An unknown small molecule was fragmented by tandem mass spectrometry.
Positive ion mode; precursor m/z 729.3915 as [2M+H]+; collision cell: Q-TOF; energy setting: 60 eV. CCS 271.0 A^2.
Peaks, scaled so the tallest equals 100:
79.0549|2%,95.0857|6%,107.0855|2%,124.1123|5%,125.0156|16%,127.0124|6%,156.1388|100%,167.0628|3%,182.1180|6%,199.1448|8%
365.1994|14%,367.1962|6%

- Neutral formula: C20H29ClN2O2
- Translate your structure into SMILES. CC(C)C(NC(=O)N1CC(COC)(C2CCC2)C1)c1ccccc1Cl
